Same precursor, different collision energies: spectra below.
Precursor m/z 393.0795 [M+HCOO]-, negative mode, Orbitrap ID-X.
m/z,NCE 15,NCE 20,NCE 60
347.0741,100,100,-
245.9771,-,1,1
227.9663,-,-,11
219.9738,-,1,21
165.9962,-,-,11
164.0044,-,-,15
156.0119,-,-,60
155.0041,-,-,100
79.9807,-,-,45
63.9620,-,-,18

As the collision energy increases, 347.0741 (C13H19N2O5S2-) gives way to 155.0041 (C6H5NO2S-) as the dominant ion.
Empirical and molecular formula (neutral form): C13H20N2O5S2
Structure, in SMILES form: NS(=O)(=O)c1cccc(S(=O)(=O)NC2CC(OC)C2(C)C)c1
